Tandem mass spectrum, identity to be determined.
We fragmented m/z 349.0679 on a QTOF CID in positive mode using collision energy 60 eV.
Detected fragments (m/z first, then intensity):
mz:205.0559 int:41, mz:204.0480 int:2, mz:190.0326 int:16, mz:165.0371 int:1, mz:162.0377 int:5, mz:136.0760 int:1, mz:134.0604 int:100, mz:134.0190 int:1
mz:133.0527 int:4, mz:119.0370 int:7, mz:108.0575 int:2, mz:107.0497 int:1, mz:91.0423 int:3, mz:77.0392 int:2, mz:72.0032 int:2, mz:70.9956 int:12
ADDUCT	[M+H]+
PRECURSOR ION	C16H17N2O3S2+
FRAGMENTS	205.0559 C11H11NOS+, 190.0326 C10H8NOS+, 162.0377 C9H8NS+
FORMULA	C16H16N2O3S2
SMILES	COc1ccc(-c2nc(CS(=O)Cc3cc(C)no3)cs2)cc1
